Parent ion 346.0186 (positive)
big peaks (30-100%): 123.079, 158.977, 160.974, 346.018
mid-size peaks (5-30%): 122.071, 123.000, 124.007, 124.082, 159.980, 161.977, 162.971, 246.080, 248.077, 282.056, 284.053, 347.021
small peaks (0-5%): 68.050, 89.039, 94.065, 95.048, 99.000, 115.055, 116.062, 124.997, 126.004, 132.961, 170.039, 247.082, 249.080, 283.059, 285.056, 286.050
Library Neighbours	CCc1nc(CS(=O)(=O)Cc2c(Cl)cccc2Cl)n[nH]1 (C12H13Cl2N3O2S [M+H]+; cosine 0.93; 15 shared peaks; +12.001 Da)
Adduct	[M+H]+
Candidate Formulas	C9H8FN7O3S2 (-0.2 ppm), C13H13Cl2N3O2S (+2.2 ppm), C12H13ClN3O3PS (+2.7 ppm), C9H13Cl2N3O7 (-5.0 ppm), C11H12ClF3NO4P (-9.1 ppm); 115 CHNOPSFCl formulas within 10 ppm
Formula	C13H13Cl2N3O2S
Smiles	O=S(=O)(Cc1nc(C2CC2)n[nH]1)Cc1c(Cl)cccc1Cl
Name	3-cyclopropyl-5-{[(2,6-dichlorophenyl)methanesulfonyl]methyl}-1H-1,2,4-triazole
Instrument	Bruker timsTOF Pro 2
Collision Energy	20/40/60 eV combined
Ccs	173.6
